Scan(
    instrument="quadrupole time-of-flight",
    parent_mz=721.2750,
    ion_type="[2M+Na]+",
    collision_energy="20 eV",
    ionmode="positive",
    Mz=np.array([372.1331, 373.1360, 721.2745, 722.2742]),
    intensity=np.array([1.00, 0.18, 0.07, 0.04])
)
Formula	C20H19N3O3
